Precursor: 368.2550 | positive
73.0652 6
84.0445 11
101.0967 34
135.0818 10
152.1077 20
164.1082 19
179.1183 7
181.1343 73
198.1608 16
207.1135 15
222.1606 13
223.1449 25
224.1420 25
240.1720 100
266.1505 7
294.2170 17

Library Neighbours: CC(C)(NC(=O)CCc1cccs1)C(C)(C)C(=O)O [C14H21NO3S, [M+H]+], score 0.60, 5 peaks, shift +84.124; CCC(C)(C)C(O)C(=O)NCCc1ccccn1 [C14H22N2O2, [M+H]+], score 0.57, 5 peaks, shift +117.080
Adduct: [M+H]+
Formula: C19H33N3O4
Groups: amide, lactam, piperidine
Smiles: CCCC(OCC)C(=O)N1CCC(C2NC(=O)CCC2NC(C)=O)CC1
Name: rac-N-[(2R,3S)-1'-(2-ethoxypentanoyl)-6-oxo-[2,4'-bipiperidin]-3-yl]acetamide
Instrument: Bruker timsTOF Pro 2
Collision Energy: 40 eV
Ccs: 192.9
